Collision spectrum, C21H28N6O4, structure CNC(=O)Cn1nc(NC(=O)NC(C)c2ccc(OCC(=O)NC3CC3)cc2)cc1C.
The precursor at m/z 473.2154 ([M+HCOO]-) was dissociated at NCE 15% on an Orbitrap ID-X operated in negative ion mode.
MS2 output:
- Tall (> 30 %): 41.998 / 44.998 / 167.093 / 427.210
- Medium (5–30 %): 259.108
